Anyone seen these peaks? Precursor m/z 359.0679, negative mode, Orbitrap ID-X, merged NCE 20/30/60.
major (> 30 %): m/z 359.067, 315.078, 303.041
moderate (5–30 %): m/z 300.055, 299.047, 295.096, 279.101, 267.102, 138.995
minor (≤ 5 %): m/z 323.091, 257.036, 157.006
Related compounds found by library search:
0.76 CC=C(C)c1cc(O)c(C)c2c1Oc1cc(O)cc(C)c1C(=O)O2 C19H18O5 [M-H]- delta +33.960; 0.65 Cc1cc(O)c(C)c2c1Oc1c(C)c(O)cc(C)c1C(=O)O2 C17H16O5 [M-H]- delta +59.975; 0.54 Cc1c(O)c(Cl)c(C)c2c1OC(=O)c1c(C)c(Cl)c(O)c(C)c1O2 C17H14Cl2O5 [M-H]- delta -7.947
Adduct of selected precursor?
[M-H]-
neutral_monoisotopic_mass:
360.0765
Formula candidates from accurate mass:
C14H18Cl2N4O3 (-1.2 ppm), C19H17ClO5 (-3.5 ppm), C10H10F6N6O2 (-4.9 ppm); 73 CHNOPSFCl formulas within 5 ppm
Q: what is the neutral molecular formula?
C19H17ClO5
Label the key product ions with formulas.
315.078 C18H16ClO3-, 303.041 C16H12ClO4-, 300.055 C17H13ClO3-, 295.096 C18H15O4-, 279.101 C18H15O3-
Precursor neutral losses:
CO2 (carbon dioxide) to 315.078
Write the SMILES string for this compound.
CC=C(C)c1cc(O)c(C)c2c1Oc1cc(O)c(Cl)c(C)c1C(=O)O2
Putative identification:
2-Chlorounguinol
Usual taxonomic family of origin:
Trichocomaceae
